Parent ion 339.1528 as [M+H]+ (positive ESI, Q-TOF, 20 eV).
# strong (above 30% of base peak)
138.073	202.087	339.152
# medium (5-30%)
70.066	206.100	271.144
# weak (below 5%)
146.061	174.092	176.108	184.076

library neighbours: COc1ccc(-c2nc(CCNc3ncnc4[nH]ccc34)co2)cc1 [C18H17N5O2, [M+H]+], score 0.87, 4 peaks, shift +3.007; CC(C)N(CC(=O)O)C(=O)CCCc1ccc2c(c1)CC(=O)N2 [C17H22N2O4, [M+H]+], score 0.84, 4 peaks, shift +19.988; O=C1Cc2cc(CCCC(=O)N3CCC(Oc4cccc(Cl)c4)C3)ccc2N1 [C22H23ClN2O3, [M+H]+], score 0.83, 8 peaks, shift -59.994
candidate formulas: C15H17F3N6 (-3.4 ppm), C17H20F2N2O3 (+3.9 ppm), C13H27N2O4PS (+7.7 ppm); 51 CHNOPSFCl formulas within 10 ppm
formula: C17H20F2N2O3
fragments: 206.100 C9H14F2NO2+, 138.073 C5H10F2NO+, 70.066 C4H8N+
smiles: O=C1Cc2cc(CCCC(=O)N3CCC(OC(F)F)C3)ccc2N1
name: 5-{4-[(3S)-3-(difluoromethoxy)pyrrolidin-1-yl]-4-oxobutyl}-2,3-dihydro-1H-indol-2-one
